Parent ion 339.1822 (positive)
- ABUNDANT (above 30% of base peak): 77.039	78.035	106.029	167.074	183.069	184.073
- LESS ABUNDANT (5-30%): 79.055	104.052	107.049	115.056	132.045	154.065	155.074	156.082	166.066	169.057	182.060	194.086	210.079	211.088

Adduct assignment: [M+H]+
Chemical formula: C19H22N4O2
Key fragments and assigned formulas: 106.029 C6H4NO+; 78.035 C5H4N+; 77.039 C6H5+
Annotated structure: CC(=O)N1CCN(Cc2cccc(NC(=O)c3ccncc3)c2)CC1
Instrument: Bruker timsTOF Pro 2
Which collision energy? 60 eV
Collision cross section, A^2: 190.9
